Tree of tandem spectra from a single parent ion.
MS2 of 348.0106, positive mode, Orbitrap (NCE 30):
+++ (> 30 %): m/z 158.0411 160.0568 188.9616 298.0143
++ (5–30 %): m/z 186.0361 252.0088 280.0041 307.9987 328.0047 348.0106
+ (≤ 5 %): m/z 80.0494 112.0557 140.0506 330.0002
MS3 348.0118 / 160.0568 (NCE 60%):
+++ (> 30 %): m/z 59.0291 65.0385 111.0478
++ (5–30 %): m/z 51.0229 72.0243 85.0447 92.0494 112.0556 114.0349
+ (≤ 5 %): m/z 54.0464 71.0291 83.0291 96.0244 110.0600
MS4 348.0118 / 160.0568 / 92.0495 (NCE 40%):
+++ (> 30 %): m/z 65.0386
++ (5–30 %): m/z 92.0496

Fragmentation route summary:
C13H10Cl2F2N3O2+, minus C6H2Cl2N2O gives C7H8F2NO+, minus CH2F2O gives C6H6N+
Adduct: [M+H]+
Formula: C13H9Cl2F2N3O2
Smiles: O=C(Nc1ncc(Cl)cc1Cl)c1oc(C2CC2)nc1C(F)F
